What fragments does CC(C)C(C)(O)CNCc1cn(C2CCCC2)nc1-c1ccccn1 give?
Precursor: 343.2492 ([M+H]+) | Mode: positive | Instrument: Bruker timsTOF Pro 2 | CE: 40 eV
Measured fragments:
(130.066, 100) = C9H8N+
(158.072, 713) = C9H8N3+
(226.134, 999) = C14H16N3+
Ion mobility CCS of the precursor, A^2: 188.4
